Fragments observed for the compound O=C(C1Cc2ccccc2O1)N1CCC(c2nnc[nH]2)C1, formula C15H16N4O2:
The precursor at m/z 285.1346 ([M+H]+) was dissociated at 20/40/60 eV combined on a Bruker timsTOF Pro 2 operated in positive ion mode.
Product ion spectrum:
INTENSE: 91.0550 / 285.1352 / 139.0989 / 119.0501 / 110.0724. MODERATE: 267.1246 / 257.1393 / 122.0721.
